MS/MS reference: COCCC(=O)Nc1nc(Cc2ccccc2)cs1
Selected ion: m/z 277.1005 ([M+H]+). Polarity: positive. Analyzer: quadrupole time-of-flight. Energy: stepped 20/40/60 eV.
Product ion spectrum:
69.0451,2
70.9953,9
86.0062,6 [C3H4NS+]
91.0546,14 [C7H7+]
113.0172,75 [C4H5N2S+]
125.0173,4 [C5H5N2S+]
138.9967,5 [C5H3N2OS+]
191.0644,100 [C10H11N2S+]
193.0613,6
203.0644,7 [C11H11N2S+]
217.0434,4 [C11H9N2OS+]
245.0750,9 [C13H13N2OS+]
277.1014,31 [C14H17N2O2S+]
